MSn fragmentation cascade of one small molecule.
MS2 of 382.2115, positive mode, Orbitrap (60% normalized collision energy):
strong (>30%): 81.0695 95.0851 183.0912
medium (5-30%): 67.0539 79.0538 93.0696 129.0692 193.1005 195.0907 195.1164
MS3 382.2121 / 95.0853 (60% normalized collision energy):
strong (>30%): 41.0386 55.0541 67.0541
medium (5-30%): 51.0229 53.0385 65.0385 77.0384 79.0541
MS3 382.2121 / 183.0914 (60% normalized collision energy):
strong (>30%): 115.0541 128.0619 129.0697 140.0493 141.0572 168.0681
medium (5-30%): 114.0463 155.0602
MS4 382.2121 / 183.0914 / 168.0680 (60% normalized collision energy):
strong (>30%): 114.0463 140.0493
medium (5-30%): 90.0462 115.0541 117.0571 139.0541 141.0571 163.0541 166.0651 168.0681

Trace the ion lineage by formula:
C22H28N3O3+, minus C15H17N3O3 gives C7H11+
C22H28N3O3+, minus C10H17NO3 gives C12H11N2+, minus CH3 gives C11H8N2+
1. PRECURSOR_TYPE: [M+H]+
2. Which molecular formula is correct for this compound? C22H27N3O3
3. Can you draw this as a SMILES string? COC(=O)CC1CCC(c2ccc(-c3nc(C(N)=O)c(C)nc3C)cc2)CC1
